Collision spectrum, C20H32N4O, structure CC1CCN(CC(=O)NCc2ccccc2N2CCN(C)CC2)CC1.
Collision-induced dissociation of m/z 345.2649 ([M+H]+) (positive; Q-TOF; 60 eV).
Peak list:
[
112.1128, Intensität 100 C7H14N+
118.0660, Intensität 64 C8H8N+
146.0970, Intensität 45 C10H12N+
70.0657, Intensität 44 C4H8N+
131.0737, Intensität 38 C9H9N+
174.1154, Intensität 32 C11H14N2+
130.0654, Intensität 29 C9H8N+
91.0549, Intensität 27 C7H7+
]
Ion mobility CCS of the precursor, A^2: 187.4
